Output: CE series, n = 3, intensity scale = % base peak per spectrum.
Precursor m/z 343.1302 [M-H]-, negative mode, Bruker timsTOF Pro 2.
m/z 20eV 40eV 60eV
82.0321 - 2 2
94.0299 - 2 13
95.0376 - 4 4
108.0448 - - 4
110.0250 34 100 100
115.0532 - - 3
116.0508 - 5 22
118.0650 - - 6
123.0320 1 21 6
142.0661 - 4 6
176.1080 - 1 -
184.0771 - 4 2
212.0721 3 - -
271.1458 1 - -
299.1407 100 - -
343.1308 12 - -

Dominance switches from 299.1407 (C17H19N2O3-) to 110.0250 (C5H4NO2-) across the collision energy range.
Question: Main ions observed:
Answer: 299.1407 C17H19N2O3-, 116.0508 C8H6N-, 110.0250 C5H4NO2-, 94.0299 C5H4NO-
Question: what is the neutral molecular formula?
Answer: C18H20N2O5
Question: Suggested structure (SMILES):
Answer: c1ccccc1C(CNC(=O)c1cc(C(=O)O)co1)N1CCOCC1
